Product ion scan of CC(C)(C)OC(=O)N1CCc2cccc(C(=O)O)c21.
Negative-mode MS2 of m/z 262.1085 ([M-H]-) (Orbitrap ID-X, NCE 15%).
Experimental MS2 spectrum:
mz: 73.0653 117.0552 144.0448 154.0502 162.0552 188.0344 218.1178 262.1076
relative abundance: 0.02 0.02 0.08 0.05 0.05 1.00 0.08 0.04
assignment: [C4H9O-] - [C9H6NO-] - [C9H8NO2-] [C10H6NO3-] [C13H16NO2-] [C14H16NO4-]
